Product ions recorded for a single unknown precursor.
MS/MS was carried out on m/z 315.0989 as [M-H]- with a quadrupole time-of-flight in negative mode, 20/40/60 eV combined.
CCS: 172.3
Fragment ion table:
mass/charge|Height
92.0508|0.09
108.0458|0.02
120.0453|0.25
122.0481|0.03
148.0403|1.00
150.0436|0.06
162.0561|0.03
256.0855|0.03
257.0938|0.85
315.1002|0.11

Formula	C16H16N2O5
Smiles	Cc1cc(OCC(=O)O)ccc1NC(=O)c1cc(C2CC2)no1
